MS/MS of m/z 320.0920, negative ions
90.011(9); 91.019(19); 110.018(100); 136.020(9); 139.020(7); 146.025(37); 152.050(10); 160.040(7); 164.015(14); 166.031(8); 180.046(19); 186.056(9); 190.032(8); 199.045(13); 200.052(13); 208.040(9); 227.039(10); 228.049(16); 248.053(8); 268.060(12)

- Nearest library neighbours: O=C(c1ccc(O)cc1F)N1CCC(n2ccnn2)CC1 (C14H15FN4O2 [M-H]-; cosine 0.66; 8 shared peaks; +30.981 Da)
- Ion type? [M-H]-
- Enter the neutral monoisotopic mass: 321.0988
- Elemental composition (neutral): C14H15F4NO3
- Ring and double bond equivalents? 6
- Functional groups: amide; phenol; methoxy; benzene ring; piperidine; trifluoromethyl; aryl fluoride
- Name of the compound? 2-fluoro-3-[3-methoxy-3-(trifluoromethyl)piperidine-1-carbonyl]phenol
- Compound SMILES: COC1(C(F)(F)F)CCCN(C(=O)c2cccc(O)c2F)C1
- Instrument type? Bruker timsTOF Pro 2
- CE: 60 eV
- Collision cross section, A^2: 167.0
